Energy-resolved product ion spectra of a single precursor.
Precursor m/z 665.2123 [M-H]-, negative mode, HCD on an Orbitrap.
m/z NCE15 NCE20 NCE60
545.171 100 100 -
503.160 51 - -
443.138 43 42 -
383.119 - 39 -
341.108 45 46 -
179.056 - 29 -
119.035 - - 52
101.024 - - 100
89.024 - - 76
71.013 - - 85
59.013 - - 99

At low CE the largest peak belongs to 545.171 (C20H33O17-); by high CE, 101.024 (C4H5O3-) is largest.
Fragments	545.171 C20H33O17-; 503.160 C18H31O16-; 443.138 C16H27O14-; 383.119 C14H23O12-; 341.108 C12H21O11-; 179.056 C6H11O6-; 119.035 C4H7O4-; 101.024 C4H5O3-
Formula	C24H42O21
Smiles	OCC1OC(OCC2OC(OCC3OC(OCC4OC(O)C(O)C(O)C4O)C(O)C(O)C3O)C(O)C(O)C2O)C(O)C(O)C1O
Name	Isomaltotetraose
